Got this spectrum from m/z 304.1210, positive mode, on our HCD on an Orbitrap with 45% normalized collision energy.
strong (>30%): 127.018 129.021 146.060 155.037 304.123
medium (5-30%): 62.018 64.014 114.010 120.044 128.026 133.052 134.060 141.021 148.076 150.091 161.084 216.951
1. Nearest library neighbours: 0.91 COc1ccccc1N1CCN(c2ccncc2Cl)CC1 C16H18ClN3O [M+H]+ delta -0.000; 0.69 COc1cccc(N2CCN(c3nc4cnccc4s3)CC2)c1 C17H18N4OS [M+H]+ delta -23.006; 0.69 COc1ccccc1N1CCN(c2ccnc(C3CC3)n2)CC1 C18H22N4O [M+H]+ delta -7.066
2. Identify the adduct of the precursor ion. [M+H]+
3. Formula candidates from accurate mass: C16H18ClN3O (-0.4 ppm), C8H20Cl2FN7 (-1.3 ppm), C14H22FNOS2 (+3.4 ppm), C9H15ClFN9 (+4.7 ppm), C10H22FNO6S (-4.8 ppm); 16 CHNOPSFCl formulas within 5 ppm
4. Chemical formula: C16H18ClN3O
5. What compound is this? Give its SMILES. CC1CCN(c2cnn(-c3ccccc3)c(=O)c2Cl)CC1
